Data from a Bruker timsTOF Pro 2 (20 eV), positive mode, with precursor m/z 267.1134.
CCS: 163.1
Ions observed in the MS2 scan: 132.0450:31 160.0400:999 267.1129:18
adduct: [M+H]+
candidate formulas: C13H15FN2O3 (-2.1 ppm), C16H14N2O2 (+2.2 ppm), C8H15F5N2O2 (+2.8 ppm); 20 CHNOPSFCl formulas within 10 ppm
formula: C16H14N2O2
fragments: 160.0400 C9H6NO2+, 132.0450 C8H6NO+
rdbe: 11
smiles: Cc1cccc(NC(=O)c2oc3ccccc3c2N)c1
